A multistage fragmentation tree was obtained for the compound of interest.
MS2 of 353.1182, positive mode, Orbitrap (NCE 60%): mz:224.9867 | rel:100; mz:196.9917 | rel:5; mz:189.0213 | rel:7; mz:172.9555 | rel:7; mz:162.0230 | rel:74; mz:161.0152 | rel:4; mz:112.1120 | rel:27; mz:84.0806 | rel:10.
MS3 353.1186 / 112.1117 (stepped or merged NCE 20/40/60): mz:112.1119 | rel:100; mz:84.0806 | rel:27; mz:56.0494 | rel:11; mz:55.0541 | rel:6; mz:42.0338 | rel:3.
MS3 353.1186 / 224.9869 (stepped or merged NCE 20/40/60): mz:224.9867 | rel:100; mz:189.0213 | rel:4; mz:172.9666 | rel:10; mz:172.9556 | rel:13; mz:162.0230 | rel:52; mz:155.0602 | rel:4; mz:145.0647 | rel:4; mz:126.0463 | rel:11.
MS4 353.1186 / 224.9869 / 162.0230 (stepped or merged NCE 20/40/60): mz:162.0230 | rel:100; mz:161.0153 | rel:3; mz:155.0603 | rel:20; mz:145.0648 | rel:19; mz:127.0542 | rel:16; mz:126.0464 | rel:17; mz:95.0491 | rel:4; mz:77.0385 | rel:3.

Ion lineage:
C18H23Cl2N2O+, minus C11H9Cl2NO gives C7H14N+
C18H23Cl2N2O+, minus C7H16N2 gives C11H7Cl2O+, minus CClO gives C10H7Cl+
ADDUCT: [M+H]+
FORMULA: C18H22Cl2N2O
SMILES: CCN1CCCC1CNCc1ccc(-c2cc(Cl)ccc2Cl)o1
